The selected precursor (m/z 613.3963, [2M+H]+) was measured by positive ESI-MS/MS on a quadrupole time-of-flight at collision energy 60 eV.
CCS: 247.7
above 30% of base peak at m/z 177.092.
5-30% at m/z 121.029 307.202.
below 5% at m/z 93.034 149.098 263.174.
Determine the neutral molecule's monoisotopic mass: 306.1943. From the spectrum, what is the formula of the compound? C17H26N2O3. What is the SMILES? c1(C(=O)N2CC(O)C(N(C)C)C2)cccc(OCC(C)C)c1. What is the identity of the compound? (3S,4S)-4-(dimethylamino)-1-[3-(2-methylpropoxy)benzoyl]pyrrolidin-3-ol.
